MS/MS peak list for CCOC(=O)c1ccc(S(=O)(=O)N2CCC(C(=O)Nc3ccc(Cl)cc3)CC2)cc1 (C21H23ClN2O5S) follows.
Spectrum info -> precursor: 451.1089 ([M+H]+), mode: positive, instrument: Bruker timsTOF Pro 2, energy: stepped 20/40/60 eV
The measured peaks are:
[451.1090, 11];[324.0902, 59];[296.0954, 100];[242.0487, 35];[213.0224, 56];[177.0665, 39];[149.0603, 52];[121.0288, 27];[103.0181, 41];[98.0602, 4];[82.0651, 18];[75.0231, 5]
CCS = 208.6
